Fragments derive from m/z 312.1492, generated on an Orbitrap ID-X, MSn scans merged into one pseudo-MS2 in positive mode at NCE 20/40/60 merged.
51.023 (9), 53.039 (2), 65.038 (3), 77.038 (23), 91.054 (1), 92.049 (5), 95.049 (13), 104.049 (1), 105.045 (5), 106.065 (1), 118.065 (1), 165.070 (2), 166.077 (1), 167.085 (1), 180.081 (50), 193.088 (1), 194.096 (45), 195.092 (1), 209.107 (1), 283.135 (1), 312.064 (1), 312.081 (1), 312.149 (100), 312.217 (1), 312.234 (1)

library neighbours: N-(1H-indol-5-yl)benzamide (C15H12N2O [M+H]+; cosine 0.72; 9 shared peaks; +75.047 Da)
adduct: [M+H]+
neutral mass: 311.1422
candidate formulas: C14H27Cl2NO2 (+0.1 ppm), C21H17N3 (-1.0 ppm), C18H18FN3O (-4.7 ppm), C12H26ClN3O2S (-4.8 ppm); 16 CHNOPSFCl formulas within 5 ppm
formula: C21H17N3
smiles: Cc1cccc(-c2nnc(-c3ccccc3)n2-c2ccccc2)c1
name: 3-(3-methylphenyl)-4,5-diphenyl-4H-1,2,4-triazole
